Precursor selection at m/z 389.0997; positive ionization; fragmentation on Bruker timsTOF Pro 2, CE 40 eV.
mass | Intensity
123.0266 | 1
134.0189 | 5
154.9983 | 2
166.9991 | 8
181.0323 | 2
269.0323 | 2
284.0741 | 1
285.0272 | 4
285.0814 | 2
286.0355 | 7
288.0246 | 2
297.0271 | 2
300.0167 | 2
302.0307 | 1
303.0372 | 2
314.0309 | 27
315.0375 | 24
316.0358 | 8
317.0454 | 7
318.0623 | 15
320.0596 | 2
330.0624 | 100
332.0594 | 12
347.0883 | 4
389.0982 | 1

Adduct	[M+H]+
Candidate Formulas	C19H20N2O3S2 (+2.3 ppm), C20H8N10 (-2.4 ppm), C18H19F3O4S (-8.2 ppm); 181 CHNOPSFCl formulas within 10 ppm
Formula	C19H20N2O3S2
Smiles	COc1ccc(-c2nc(-c3ccc(CCNC(C)=O)s3)cs2)cc1OC
Name	N-(2-{5-[2-(3,4-dimethoxyphenyl)-1,3-thiazol-4-yl]thiophen-2-yl}ethyl)acetamide
